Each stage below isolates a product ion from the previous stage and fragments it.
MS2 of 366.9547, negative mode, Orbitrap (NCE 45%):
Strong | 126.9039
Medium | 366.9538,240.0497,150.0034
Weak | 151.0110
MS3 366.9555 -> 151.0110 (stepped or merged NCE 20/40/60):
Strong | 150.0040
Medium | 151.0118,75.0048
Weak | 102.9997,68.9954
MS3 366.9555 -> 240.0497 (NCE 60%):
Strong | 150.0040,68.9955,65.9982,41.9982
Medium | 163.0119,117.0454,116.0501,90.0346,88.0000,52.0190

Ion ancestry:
C11H7F3IN2O- -(I)-> C11H7F3N2O-
1. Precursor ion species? [M-H]-
2. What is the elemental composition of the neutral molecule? C11H8F3IN2O
3. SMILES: Cc1cc(I)ccc1-n1[nH]c(C(F)(F)F)cc1=O
